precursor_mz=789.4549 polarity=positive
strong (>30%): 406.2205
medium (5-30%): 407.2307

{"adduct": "[2M+Na]+", "neutral_mass": "383.2321", "formula": "C21H29N5O2", "instrument": "Bruker timsTOF Pro 2", "collision_energy": "20 eV", "ccs": "286.1"}
